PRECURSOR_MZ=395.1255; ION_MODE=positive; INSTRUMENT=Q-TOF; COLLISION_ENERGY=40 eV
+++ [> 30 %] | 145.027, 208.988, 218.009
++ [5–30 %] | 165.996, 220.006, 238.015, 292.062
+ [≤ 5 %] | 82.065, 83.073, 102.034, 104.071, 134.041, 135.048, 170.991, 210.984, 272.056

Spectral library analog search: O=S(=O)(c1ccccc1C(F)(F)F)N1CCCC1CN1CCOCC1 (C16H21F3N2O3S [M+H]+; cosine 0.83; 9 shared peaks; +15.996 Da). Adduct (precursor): [M+H]+. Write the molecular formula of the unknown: C16H21F3N2O4S. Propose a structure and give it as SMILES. C(C(=O)O)N(CC)C1CCN(S(=O)(=O)c2ccccc2C(F)(F)F)CC1.
